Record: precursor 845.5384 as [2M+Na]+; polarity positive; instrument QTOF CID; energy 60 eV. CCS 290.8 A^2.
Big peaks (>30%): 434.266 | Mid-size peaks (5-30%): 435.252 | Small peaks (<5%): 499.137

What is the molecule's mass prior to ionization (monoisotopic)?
411.2747
Formula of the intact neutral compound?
C22H33N7O
